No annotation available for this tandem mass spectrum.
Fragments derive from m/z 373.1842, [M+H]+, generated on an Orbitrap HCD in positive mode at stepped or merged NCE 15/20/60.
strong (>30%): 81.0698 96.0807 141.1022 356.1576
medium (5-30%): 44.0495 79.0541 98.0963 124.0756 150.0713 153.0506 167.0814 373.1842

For [M+H]+ the neutral molecule weighs 373.1842 - 1.0073 = 372.1769.
A 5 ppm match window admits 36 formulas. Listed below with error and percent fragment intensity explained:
C17H23F3N4O2 -1.0 ppm, 100%
C20H22F2N4O +2.0 ppm, 96%
C18H27F2N2O2P -2.4 ppm, 98%
The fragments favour C17H23F3N4O2 (-1.0 ppm; RDBE 7).
Working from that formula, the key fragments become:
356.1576 C17H21F3N3O2+, loss of ammonia (H3N)
150.0713 C9H9FN+, loss of C8H15F2N3O2
141.1022 C7H13N2O+, loss of C10H11F3N2O
124.0756 C7H10NO+, loss of C10H14F3N3O
98.0963 C6H12N+, loss of C11H12F3N3O2
96.0807 C6H10N+, loss of C11H14F3N3O2
81.0698 C6H9+, loss of C11H15F3N4O2
79.0541 C6H7+, loss of C11H17F3N4O2
44.0495 C2H6N+, loss of C15H18F3N3O2
Parts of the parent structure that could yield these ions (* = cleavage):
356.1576 *C(=O)NCC1CCCN(C(=O)NCCc2ccccc2C(F)(F)F)C1
124.0756 *CC1CCCN(C(*)=O)C1
98.0963 *CC1CCCN(*)C1
96.0807 *CC1CCCN(*)C1
Record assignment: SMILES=c1cccc(C(F)(F)F)c1CCNC(=O)N1CCCC(CNC(N)=O)C1; formula=C17H23F3N4O2
